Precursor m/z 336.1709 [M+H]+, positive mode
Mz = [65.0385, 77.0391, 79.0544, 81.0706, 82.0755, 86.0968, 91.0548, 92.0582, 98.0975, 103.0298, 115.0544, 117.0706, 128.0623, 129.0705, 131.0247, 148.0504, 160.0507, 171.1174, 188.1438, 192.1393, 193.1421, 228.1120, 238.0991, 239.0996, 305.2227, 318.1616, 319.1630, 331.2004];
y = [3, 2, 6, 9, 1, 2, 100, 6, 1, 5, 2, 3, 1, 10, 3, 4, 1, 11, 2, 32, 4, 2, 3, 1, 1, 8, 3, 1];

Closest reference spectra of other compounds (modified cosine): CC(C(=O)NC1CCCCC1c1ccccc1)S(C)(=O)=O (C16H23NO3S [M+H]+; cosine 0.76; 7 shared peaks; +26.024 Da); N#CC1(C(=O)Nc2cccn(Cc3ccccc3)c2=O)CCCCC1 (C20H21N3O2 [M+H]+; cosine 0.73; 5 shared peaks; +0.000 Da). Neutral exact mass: 335.1634. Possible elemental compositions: C20H21N3O2 (+0.7 ppm), C15H22ClN7 (+3.3 ppm), C18H26NO3P (-4.2 ppm), C19H26ClNO2 (-4.7 ppm), C13H26FN5S2 (+6.7 ppm); 37 CHNOPSFCl formulas within 10 ppm. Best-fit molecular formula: C20H21N3O2. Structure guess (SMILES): N#Cc1ccc(C(=O)N(Cc2ccccc2)CC2(O)CCCC2)nc1. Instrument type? Bruker timsTOF Pro 2. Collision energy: stepped 20/40/60 eV. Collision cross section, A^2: 183.6.
